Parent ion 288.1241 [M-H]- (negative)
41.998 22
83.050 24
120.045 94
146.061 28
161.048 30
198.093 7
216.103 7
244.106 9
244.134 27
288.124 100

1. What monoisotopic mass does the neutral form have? 289.1314
2. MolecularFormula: C16H19NO4
3. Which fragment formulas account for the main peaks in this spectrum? 161.048 C9H7NO2-; 146.061 C9H8NO-; 120.045 C7H6NO-
4. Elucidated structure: C(=O)(O)c1cccc(C(=O)NC2CC23CC(OCC)C3)c1
5. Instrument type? Orbitrap ID-X
6. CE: stepped or merged NCE 20/30/60
